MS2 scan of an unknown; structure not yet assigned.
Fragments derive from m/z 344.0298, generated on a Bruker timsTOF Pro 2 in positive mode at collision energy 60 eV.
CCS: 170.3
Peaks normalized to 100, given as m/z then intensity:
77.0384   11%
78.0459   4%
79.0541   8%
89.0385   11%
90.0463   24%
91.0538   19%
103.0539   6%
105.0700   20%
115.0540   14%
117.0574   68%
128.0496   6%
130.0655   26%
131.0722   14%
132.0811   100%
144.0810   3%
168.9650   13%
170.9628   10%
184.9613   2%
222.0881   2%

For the [M+H-H2O]+ case the neutral comes to 344.0298 + 17.0033 = 361.0331 Da.
Allowing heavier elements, C17H16BrNO3 fits at +4.8 ppm (RDBE 10).
Going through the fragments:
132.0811 C9H10N+, loss of C8H5BrO2
130.0655 C9H8N+, loss of C8H7BrO2
117.0574 C8H7N+, loss of C9H8BrO2
105.0700 C8H9+, loss of C9H6BrNO2
90.0463 C7H6+, loss of C10H9BrNO2
Hence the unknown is O=C(COc1ccc(Br)cc1CO)N1CCc2ccccc21, corresponding to C17H16BrNO3.
